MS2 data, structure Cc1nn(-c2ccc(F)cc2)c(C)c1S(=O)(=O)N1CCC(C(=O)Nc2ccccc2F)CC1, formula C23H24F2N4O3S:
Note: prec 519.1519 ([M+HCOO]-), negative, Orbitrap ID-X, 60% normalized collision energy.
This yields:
268.0550 100
189.0824 53
253.0442 21
110.0405 19 C6H5FN-
78.9727 5 HNO2S-
188.0744 4
294.0710 3
77.9649 2 NO2S-
187.0666 2
